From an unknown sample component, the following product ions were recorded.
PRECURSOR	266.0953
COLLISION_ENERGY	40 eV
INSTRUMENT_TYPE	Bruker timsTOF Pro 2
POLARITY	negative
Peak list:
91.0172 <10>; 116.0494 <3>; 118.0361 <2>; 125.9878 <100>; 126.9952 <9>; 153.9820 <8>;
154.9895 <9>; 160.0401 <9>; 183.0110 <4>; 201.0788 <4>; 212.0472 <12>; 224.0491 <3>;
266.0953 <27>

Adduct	[M-H]-
Neutral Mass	267.1026
Fragments	212.0472 C10H11ClNO2-, 125.9878 C6H3ClO-, 91.0172 C6H3O-
Formula	C14H18ClNO2
Groups	amide, phenol, benzene ring, aryl chloride
Smiles	CCCN(CC1CC1)C(=O)c1ccc(Cl)cc1O
Name	4-chloro-N-(cyclopropylmethyl)-2-hydroxy-N-propylbenzamide
